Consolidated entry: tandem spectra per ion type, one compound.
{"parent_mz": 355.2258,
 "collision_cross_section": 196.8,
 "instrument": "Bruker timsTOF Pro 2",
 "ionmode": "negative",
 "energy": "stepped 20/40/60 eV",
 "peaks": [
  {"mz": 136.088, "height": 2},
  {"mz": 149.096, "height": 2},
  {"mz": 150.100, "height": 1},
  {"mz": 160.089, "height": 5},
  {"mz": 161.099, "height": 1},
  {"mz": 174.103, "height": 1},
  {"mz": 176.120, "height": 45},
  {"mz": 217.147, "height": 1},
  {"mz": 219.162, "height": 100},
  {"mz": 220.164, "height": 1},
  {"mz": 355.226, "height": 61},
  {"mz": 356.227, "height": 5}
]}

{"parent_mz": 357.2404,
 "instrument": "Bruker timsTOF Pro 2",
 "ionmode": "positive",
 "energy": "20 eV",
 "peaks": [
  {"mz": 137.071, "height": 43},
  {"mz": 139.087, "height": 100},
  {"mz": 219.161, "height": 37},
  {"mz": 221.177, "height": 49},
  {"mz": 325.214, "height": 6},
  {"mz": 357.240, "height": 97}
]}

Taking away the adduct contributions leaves 356.2331 from 355.2258 as [M-H]-, 356.2331 from 357.2404 as [M+H]+.
1. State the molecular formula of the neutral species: C19H28N6O
2. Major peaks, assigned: from the [M+H]+ precursor, 325.214 C18H25N6+, 221.177 C12H21N4+, 219.161 C12H19N4+, 139.087 C7H11N2O+, 137.071 C7H9N2O+
3. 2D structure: COc1ncc(CN2CC(c3nc(C(C)C)n[nH]3)C(C3CC3)C2)c(C)n1
